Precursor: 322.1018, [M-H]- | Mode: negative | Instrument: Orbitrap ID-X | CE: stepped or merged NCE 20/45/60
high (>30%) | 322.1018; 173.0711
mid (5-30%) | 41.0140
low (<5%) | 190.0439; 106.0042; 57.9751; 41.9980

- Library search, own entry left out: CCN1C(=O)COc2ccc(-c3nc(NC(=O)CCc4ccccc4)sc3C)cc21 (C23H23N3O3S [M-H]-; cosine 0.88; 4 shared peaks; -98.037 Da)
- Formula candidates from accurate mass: C10H18F5N3OS (0.0 ppm), C18H17N3OS (-0.5 ppm), C17H19ClFNO2 (+0.7 ppm), C10H19ClFN7S (-1.4 ppm), C10H21N5O3S2 (+1.5 ppm); 26 CHNOPSFCl formulas within 5 ppm
- What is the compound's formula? C18H17N3OS
- Sum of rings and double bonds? 12
- Tentative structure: c1cccc(CCC(=O)Nc2nnc(-c3ccccc3C)s2)c1
